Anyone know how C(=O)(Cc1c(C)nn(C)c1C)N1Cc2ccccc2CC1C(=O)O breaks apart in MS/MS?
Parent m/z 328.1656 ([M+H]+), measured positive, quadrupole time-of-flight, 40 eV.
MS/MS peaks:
strong (>30%) | 123.092 / 169.098
medium (5-30%) | 98.097 / 132.081 / 151.087
